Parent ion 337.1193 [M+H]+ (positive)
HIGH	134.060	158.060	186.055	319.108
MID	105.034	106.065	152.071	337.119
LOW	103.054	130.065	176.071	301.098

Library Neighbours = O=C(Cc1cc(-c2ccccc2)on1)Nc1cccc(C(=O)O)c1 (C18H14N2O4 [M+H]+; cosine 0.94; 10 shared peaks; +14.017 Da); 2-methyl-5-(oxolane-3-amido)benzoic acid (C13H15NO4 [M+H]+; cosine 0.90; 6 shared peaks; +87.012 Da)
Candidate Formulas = C12H13F5N6 (-0.5 ppm), C16H23ClF2OS (-1.8 ppm), C19H16N2O4 (+3.0 ppm), C16H20N2O4S (-7.0 ppm); 80 CHNOPSFCl formulas within 10 ppm
Formula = C19H16N2O4
Diagnostic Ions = 105.034 = benzoyl
Smiles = Cc1c(NC(=O)Cc2cc(-c3ccccc3)on2)cccc1C(=O)O
Instrument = Bruker timsTOF Pro 2
Collision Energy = 20 eV
Ccs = 185.3
